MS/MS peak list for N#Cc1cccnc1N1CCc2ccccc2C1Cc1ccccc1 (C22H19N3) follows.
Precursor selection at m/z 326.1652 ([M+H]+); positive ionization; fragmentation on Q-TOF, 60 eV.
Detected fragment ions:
strong (>30%): 91.0551 [C7H7+] 128.0629 [C10H8+]
medium (5-30%): 127.0551 [C10H7+] 178.0788 [C14H10+] 115.0551 [C9H7+] 132.0563 [C7H6N3+] 105.0707 [C8H9+] 103.0299 [C6H3N2+] 77.0392 [C6H5+] 105.0459 [C6H5N2+] 191.0854 [C15H11+] 103.0551 [C8H7+] 79.0544 [C6H7+] 234.1018 [C15H12N3+] 78.0343 [C5H4N+]
weak (<5%): 65.0391
